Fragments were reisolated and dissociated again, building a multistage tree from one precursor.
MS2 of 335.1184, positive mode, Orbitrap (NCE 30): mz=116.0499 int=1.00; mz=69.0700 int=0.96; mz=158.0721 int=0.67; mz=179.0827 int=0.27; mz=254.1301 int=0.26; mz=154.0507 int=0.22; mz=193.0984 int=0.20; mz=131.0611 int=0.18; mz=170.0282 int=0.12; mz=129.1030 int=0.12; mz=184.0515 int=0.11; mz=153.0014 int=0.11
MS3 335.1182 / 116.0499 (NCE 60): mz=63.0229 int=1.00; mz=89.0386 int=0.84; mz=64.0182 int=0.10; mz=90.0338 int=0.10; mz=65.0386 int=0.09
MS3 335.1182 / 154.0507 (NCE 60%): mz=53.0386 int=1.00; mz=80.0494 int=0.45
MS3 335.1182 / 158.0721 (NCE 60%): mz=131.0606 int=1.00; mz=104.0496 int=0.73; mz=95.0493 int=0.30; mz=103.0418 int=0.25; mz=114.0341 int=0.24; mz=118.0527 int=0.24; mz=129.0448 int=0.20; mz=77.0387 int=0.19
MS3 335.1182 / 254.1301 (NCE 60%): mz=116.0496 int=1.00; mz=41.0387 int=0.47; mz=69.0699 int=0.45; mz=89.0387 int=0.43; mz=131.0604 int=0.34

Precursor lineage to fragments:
C15H19N4O3S+, minus C6H11NO3S gives C9H8N3+
C15H19N4O3S+, minus H3NO2S gives C15H16N3O+
{"adduct": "[M+H]+", "formula": "C15H18N4O3S", "smiles": "CCC(C#N)(CC)c1nc(Cc2cccc(S(N)(=O)=O)c2)no1"}
